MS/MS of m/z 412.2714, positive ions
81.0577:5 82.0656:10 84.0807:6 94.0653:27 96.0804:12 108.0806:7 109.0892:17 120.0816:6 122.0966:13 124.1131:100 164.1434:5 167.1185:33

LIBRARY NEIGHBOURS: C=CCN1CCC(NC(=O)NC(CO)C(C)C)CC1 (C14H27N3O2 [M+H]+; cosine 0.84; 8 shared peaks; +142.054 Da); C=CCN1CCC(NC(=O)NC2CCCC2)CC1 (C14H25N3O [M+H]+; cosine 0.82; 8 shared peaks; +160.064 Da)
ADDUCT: [M+H]+
CANDIDATE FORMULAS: C23H33N5O2 (+1.7 ppm), C23H41NOS2 (+2.8 ppm), C17H35F2N5O4 (-3.9 ppm), C20H39F2NO3S (+5.5 ppm); 36 CHNOPSFCl formulas within 10 ppm
FORMULA: C23H33N5O2
NAME: N2,N6-bis(1-cyclopropyl-4-methylpyrrolidin-3-yl)pyridine-2,6-dicarboxamide
SMILES: CC1CN(C2CC2)CC1NC(=O)c1cccc(C(=O)NC2CN(C3CC3)CC2C)n1
INSTRUMENT: Bruker timsTOF Pro 2
COLLISION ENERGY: 60 eV
CCS: 210.7
